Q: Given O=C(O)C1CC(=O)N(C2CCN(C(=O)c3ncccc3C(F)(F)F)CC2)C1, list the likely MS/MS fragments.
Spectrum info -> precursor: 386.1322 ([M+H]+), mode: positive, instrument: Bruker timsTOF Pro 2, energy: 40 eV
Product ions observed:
174.016 | 100; 146.022 | 84; 203.043 | 48; 257.090 | 24; 168.066 | 19; 196.097 | 12; 144.026 | 5; 195.113 | 5; 110.060 | 5; 386.132 | 5; 96.081 | 4; 192.027 | 4; 237.084 | 4; 191.043 | 4; 183.037 | 3; 130.051 | 3
